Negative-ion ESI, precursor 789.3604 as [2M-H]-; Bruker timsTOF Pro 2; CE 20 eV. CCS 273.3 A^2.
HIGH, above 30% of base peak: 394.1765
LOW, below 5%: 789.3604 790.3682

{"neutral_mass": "395.1845", "formula": "C22H25N3O4", "rdbe": "12"}
